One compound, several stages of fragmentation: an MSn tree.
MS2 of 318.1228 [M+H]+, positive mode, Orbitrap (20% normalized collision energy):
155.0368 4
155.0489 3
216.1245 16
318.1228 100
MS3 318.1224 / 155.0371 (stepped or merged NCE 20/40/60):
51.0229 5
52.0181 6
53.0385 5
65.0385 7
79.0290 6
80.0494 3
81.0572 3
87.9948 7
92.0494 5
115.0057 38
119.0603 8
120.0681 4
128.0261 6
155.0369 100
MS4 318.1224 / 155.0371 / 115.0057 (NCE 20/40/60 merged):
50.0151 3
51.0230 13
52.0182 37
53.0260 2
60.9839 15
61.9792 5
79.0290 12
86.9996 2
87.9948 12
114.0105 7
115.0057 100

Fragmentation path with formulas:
C14H17ClN7+, minus C7H9N5 gives C7H8ClN2+, minus C3H4 gives C4H4ClN2+
Formula: C14H16ClN7
Smiles: Cc1nc(N2CC(Cn3cc(Cl)cn3)C2)c2cnn(C)c2n1
